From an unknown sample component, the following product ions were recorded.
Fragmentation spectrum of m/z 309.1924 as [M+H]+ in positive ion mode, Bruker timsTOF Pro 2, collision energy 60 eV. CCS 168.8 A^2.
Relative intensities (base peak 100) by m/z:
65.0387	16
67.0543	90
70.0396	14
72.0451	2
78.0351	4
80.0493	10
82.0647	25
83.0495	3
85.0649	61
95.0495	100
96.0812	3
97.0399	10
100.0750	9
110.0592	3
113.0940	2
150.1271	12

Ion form [M+H]+; neutral M computed as 309.1924 - 1.0073 = 308.1851.
Accurate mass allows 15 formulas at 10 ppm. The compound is C15H24N4O3 (+0.9 ppm, 6 rings plus double bonds).
Fragment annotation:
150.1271 C10H16N+, loss of C5H9N3O3
97.0399 C4H5N2O+, loss of C11H20N2O2
95.0495 C6H7O+, loss of C9H18N4O2
85.0649 C5H9O+, loss of C10H16N4O2
82.0647 C5H8N+, loss of C10H17N3O3
80.0493 C5H6N+, loss of C10H19N3O3
70.0396 C2H4N3+, loss of C13H21NO3
67.0543 C5H7+, loss of C10H18N4O3
65.0387 C5H5+, loss of C10H20N4O3
Which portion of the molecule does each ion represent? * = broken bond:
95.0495 *C(=O)C1(*)CCCC1
85.0649 *OC1(*)CCCC1
70.0396 *n1ccnn1
67.0543 *C1(*)CCCC1
The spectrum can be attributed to 1-(1-ethoxycyclopentanecarbonyl)-3-[(1H-1,2,3-triazol-1-yl)methyl]pyrrolidin-3-ol, C15H24N4O3, CCOC1(C(=O)N2CCC(O)(Cn3ccnn3)C2)CCCC1.
